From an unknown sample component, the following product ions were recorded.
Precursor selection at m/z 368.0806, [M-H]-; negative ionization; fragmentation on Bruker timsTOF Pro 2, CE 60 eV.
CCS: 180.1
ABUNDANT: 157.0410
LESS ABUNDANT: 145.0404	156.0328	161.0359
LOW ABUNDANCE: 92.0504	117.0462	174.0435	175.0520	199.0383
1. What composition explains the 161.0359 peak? C8H5N2O2-
2. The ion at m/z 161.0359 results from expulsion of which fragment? C11H10ClNO
3. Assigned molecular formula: C19H16ClN3O3
4. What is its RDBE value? 13
5. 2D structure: O=C(Cn1c(=O)[nH]c2ccccc2c1=O)N1CCc2ccc(Cl)cc2C1
